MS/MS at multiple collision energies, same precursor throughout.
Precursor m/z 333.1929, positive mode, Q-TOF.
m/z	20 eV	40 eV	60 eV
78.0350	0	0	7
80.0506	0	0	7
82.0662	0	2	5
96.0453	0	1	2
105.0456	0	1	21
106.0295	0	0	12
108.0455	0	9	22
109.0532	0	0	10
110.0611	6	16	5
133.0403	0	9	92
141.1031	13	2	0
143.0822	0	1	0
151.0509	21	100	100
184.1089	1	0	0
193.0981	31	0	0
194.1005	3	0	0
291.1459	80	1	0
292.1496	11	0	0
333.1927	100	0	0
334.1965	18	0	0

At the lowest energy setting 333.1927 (C17H25N4O3+) is the base peak; at the highest, 151.0509 (C7H7N2O2+) is.
{"adduct": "[M+H]+", "formula": "C17H24N4O3", "smiles": "CCCOc1ccc(CNC(=O)N(C)Cc2c(C)noc2C)cn1"}
